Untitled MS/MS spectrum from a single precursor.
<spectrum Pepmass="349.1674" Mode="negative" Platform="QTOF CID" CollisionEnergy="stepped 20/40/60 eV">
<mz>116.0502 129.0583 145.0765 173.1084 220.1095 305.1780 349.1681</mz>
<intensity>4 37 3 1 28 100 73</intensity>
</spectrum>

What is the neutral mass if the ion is [M-H]-? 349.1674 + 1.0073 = 350.1747 Da.
The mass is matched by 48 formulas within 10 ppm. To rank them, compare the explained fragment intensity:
C20H22N4O2 +1.1 ppm, 100%
C17H23FN4O3 -2.1 ppm, 100%
C10H20F2N10O2 +2.3 ppm, 100%
Equal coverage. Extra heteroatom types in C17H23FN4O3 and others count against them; C20H22N4O2 stands (+1.1 ppm, RDBE 12).
Subformula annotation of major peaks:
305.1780 C19H21N4-, loss of carbon dioxide (CO2)
220.1095 C11H14N3O2-, loss of C9H7N
129.0583 C9H7N-, loss of C11H14N3O2
116.0502 C8H6N-, loss of C12H15N3O2
Each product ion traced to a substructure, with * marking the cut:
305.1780 *c1cccnc1CN1CCN(Cc2cc3ccccc3[nH]2)CC1
220.1095 *N1CCN(Cc2ncccc2C(=O)O)CC1
129.0583 *Cc1cc2ccccc2[nH]1
116.0502 *c1cc2ccccc2[nH]1
We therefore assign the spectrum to O=C(O)c1cccnc1CN1CCN(Cc2cc3ccccc3[nH]2)CC1, a compound of formula C20H22N4O2.
